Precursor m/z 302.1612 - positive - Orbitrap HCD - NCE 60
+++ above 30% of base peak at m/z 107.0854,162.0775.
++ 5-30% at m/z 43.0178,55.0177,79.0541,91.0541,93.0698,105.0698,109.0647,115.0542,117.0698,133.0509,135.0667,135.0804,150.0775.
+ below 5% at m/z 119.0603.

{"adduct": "[M+H]+", "neutral_mass": "301.1539", "precursor_ion": "C15H20N5O2+", "fragments": "162.0775 C7H8N5+; 150.0775 C6H8N5+; 135.0804 C9H11O+; 133.0509 C6H5N4+; 107.0854 C8H11+; 91.0541 C7H7+; 79.0541 C6H7+; 43.0178 C2H3O+", "formula": "C15H19N5O2", "rdbe": "9", "groups": "alcohol; aniline nitrogen; furan; imidazole; pyrimidine", "smiles": "c1nc(NCCC(O)c2cc(C)oc2C)c2ncn(C)c2n1"}
